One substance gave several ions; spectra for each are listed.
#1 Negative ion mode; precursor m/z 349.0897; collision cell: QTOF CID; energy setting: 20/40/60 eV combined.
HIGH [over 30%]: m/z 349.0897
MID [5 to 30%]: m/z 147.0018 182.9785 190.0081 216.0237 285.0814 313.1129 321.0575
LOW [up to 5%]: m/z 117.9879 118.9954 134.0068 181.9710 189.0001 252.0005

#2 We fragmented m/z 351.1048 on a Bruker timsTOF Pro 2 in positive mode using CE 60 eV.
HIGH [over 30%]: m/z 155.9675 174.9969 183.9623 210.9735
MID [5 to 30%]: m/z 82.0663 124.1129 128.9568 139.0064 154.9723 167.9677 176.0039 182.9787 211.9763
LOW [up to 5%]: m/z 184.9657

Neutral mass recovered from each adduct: 350.0970 from 349.0897 as [M-H]-, 350.0975 from 351.1048 as [M+H]+.
Which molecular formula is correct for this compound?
C16H19ClN4OS
Which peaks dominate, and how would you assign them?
from the [M+H]+ precursor, 210.9735 C8H4ClN2OS+; 182.9787 C7H4ClN2S+; 174.9969 C8H3N2OS+; 167.9677 C7H3ClNS+; 124.1129 C8H14N+
Structure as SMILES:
C1C(NC(=O)c2c[nH]nc2-c2ccc(Cl)s2)CN(C2CC2)C1C
